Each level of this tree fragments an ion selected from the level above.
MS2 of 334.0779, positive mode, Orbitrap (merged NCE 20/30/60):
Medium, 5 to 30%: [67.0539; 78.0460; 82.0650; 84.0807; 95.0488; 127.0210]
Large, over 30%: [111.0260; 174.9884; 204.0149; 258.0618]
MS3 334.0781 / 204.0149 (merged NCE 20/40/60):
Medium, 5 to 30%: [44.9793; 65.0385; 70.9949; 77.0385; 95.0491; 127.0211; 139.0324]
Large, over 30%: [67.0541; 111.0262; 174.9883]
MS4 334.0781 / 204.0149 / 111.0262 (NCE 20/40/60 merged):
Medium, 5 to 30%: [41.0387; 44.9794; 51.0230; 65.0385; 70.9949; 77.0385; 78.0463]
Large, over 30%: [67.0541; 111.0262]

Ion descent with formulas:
C13H20NO5S2+, minus C6H10O3 gives C7H10NO2S2+, minus CH3NO2S gives C6H7S+
{"adduct": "[M+H]+", "formula": "C13H19NO5S2", "smiles": "Cc1cc(S(=O)(=O)N2CCC(OCC(=O)O)CC2)c(C)s1"}
